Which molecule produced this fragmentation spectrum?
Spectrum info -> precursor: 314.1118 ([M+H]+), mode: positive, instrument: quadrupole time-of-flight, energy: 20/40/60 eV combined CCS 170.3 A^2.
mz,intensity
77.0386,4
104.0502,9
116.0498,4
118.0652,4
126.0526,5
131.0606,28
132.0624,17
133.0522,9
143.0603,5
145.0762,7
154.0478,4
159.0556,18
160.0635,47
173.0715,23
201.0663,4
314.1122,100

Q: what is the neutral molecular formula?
C14H14F3N3O2
Record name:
N-methyl-2-[4-(1H-pyrazol-1-yl)phenoxy]-N-(2,2,2-trifluoroethyl)acetamide
Connectivity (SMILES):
CN(CC(F)(F)F)C(=O)COc1ccc(-n2cccn2)cc1
